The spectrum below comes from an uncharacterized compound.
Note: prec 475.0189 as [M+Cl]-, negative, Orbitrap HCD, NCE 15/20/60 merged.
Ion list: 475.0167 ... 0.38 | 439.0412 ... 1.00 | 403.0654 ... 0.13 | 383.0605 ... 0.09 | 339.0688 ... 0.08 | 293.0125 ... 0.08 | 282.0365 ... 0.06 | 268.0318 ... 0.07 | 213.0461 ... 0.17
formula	C18H12ClF3N4O4
groups	carboxylic acid, alcohol, aniline nitrogen, benzene ring, pyridine, aryl fluoride, aryl chloride
smiles	Nc1nc(-n2cc(C(=O)O)c(=O)c3cc(F)c(N4CC(O)C4)c(Cl)c32)c(F)cc1F
name	Delafloxacin
